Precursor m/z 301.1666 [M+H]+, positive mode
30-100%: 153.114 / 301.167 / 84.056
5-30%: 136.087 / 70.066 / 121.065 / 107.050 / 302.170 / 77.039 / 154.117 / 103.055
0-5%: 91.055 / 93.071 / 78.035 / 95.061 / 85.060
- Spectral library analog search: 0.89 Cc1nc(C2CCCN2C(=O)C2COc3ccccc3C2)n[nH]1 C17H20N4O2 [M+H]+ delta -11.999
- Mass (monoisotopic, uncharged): 300.1586
- Neutral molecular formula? C16H20N4O2
- Neutral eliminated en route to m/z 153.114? C9H8O2
- Name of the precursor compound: 3-(3-hydroxyphenyl)-1-[(2S)-2-(5-methyl-1H-1,2,4-triazol-3-yl)pyrrolidin-1-yl]propan-1-one
- Structure, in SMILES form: Cc1nc(C2CCCN2C(=O)CCc2cccc(O)c2)n[nH]1
- Instrument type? Bruker timsTOF Pro 2
- Collision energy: stepped 20/40/60 eV
- Collision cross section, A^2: 164.4
